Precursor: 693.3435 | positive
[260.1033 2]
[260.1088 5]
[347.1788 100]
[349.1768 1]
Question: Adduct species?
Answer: [2M+H]+
Question: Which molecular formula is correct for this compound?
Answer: C19H23FN2O3
Question: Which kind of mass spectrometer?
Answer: Bruker timsTOF Pro 2
Question: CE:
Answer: 40 eV
Question: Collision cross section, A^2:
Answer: 251.2
